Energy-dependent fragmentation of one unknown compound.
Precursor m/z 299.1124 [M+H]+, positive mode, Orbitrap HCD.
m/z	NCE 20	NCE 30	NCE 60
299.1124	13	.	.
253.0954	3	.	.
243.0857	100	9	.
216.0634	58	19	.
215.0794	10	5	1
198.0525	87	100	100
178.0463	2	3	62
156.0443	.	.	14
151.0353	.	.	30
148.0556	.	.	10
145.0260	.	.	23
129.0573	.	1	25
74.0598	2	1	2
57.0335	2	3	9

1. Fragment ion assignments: 243.0857 C10H10F3N4+; 145.0260 C7H4F3+
2. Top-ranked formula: C13H13F3N4O
3. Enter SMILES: CCC(=O)NCc1cn(-c2cccc(C(F)(F)F)c2)nn1
